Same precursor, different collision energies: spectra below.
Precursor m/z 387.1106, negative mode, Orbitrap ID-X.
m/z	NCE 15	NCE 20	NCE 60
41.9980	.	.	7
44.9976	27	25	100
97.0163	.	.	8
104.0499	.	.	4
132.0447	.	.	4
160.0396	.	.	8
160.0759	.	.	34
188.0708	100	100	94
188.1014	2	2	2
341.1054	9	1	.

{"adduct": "[M+HCOO]-", "fragments": "188.0708 C11H10NO2-", "formula": "C19H19ClN2O2", "smiles": "Cc1c(Cl)cccc1N1CC(C(=O)NCc2ccccc2)CC1=O", "name": "N-benzyl-1-(3-chloro-2-methylphenyl)-5-oxopyrrolidine-3-carboxamide"}
